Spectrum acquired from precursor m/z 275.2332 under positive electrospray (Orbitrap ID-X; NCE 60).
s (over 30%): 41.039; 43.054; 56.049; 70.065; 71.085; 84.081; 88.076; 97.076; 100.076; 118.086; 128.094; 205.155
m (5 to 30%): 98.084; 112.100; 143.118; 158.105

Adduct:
[M+H]+
The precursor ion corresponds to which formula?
C14H31N2O3+
What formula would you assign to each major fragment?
100.076 C5H10NO+, 71.085 C5H11+, 70.065 C4H8N+
The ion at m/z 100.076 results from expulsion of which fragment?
C9H21NO2
State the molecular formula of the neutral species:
C14H30N2O3
From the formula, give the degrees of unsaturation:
1
In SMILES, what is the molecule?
CCC(C)(C)OCC(O)CN1CCN(CCO)CC1
